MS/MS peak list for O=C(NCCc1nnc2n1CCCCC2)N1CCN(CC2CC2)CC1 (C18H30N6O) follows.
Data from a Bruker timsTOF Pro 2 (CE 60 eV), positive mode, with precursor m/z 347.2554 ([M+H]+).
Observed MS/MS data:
87.092 6
96.056 4
97.040 3
97.063 3
99.092 3
108.056 20
109.064 38
122.072 61
135.079 3
136.088 16
141.138 6
149.095 4
150.103 7
151.062 8
151.111 13
152.070 12
164.119 81
165.078 14
207.125 100
CCS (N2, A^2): 179.2
